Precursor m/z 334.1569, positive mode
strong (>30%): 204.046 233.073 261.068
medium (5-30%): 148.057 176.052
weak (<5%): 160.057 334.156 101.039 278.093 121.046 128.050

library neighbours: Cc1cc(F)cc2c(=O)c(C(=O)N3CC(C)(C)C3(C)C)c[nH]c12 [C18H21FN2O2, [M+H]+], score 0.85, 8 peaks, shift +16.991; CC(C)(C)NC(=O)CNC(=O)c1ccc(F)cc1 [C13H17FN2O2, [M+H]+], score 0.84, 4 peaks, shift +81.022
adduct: [M+H]+
candidate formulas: C8H22F2N7O3P (+1.9 ppm), C17H20FN3O3 (+2.3 ppm), C14H27ClF3NS (-2.6 ppm), C12H20F5N3O2 (+6.2 ppm), C15H28NO3PS (-9.4 ppm); 49 CHNOPSFCl formulas within 10 ppm
formula: C17H20FN3O3
precursor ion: C17H21FN3O3+
smiles: Cc1cc(F)cc2c(=O)c(C(=O)NCC(=O)NC(C)(C)C)c[nH]c12
instrument: Bruker timsTOF Pro 2
collision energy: stepped 20/40/60 eV
ccs: 183.6
